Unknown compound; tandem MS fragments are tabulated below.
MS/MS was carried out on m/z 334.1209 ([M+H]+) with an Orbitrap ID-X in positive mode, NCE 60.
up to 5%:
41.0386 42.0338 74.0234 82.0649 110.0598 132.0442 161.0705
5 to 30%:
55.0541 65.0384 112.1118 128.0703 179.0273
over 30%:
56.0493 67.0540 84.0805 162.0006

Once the [M+H]+ adduct is accounted for, M = 334.1209 - 1.0073 = 333.1136 Da.
Got 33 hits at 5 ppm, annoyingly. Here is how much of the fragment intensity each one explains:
C10H20N7O2PS -0.2 ppm, 100%
C9H16FN9O2S +1.4 ppm, 100%
C16H19N3O3S -3.3 ppm, 100%
C10H18F3N3O6 -3.4 ppm, 96%
C8H21ClFN7O2S -4.1 ppm, 97%
Result: C16H19N3O3S (-3.3 ppm, RDBE 9). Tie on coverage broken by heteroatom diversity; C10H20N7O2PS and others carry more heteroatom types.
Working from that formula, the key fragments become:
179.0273 C8H7N2OS+, loss of C8H13NO2
162.0006 C8H4NOS+, loss of C8H16N2O2
84.0805 C5H10N+, loss of C11H10N2O3S; tetrahydropyridinium (piperidine type)
67.0540 C5H7+, loss of C11H13N3O3S
56.0493 C3H6N+, loss of C13H14N2O3S
Fragment-to-structure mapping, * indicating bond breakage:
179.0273 *n1c(=S)[nH]c2ccccc2c1=O
84.0805 *C1CCN(*)CC1
Which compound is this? ethyl 4-(4-oxo-2-thioxo-1,4-dihydro-3(2H)-quinazolinyl)-1-piperidinecarboxylate, C16H19N3O3S, SMILES CCOC(=O)N1CCC(n2c(=S)[nH]c3ccccc3c2=O)CC1.
